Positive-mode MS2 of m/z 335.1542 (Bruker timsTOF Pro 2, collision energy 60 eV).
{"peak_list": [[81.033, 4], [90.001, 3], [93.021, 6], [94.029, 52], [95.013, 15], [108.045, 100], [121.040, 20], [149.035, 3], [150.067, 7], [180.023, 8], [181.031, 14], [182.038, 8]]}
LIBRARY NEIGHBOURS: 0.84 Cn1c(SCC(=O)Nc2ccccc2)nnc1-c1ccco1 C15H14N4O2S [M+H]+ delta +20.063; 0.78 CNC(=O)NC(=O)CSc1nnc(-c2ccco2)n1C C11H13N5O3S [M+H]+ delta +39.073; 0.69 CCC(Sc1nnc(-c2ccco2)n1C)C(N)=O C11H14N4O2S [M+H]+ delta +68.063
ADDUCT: [M+H]+
CANDIDATE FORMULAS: C16H22N4O2S (+1.7 ppm), C21H19FN2O (-3.6 ppm), C16H27FO2S2 (+9.8 ppm); 55 CHNOPSFCl formulas within 10 ppm
FORMULA: C16H22N4O2S
SMILES: c1(-c2ccco2)nnc(SCC(=O)NC2CCCCCC2)n1C
